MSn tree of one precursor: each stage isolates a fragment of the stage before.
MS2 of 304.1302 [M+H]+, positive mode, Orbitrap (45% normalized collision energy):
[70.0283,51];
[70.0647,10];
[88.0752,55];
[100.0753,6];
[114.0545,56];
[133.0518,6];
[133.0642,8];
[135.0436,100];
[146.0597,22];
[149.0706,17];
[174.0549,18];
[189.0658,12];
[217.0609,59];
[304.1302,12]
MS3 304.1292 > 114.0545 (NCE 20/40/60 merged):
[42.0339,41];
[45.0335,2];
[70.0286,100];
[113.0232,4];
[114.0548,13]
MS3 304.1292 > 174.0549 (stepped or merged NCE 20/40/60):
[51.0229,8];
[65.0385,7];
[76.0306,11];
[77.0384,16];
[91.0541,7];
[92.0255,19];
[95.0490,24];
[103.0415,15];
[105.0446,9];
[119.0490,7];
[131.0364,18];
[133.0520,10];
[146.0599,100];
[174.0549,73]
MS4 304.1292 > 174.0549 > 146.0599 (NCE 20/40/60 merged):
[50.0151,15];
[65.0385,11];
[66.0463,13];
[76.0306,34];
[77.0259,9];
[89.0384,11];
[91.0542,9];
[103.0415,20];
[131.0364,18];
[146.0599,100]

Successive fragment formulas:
C15H18N3O4+ -(C10H10N2O2)-> C5H8NO2+
C15H18N3O4+ -(C5H10N2O2)-> C10H8NO2+ -(CO)-> C9H8NO+
Neutral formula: C15H17N3O4. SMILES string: COc1ccc(-c2nnc(CC(=O)N3CCOCC3)o2)cc1. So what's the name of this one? 2-[5-(4-METHOXYPHENYL)-1,3,4-OXADIAZOL-2-YL]-1-(MORPHOLIN-4-YL)ETHAN-1-ONE.
